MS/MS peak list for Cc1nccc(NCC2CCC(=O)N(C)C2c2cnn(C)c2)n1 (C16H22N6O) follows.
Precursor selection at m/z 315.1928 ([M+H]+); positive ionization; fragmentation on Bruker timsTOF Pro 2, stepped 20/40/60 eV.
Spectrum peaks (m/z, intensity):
315.195=36
284.151=3
206.129=28
194.130=57
175.087=4
163.088=4
133.077=17
122.072=100
121.077=10
95.061=3
93.046=4
81.045=8
Collision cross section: 179.3
